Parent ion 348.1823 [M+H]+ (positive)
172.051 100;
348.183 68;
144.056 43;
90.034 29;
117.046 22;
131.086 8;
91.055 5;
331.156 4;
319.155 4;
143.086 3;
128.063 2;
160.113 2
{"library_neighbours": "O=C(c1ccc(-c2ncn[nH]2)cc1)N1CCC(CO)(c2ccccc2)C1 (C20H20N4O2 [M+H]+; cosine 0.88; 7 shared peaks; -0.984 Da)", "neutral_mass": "347.1746", "formula": "C20H21N5O", "fragments": "331.156 C20H19N4O+; 319.155 C19H19N4O+; 172.051 C9H6N3O+; 144.056 C8H6N3+; 131.086 C10H11+; 91.055 C7H7+; 90.034 C6H4N+", "diagnostic_ions": "91.055 = benzyl/tropylium", "smiles": "NCC1CN(C(=O)c2cccc(-n3cncn3)c2)CC1c1ccccc1", "instrument": "Bruker timsTOF Pro 2", "collision_energy": "stepped 20/40/60 eV", "ccs": "194.2"}
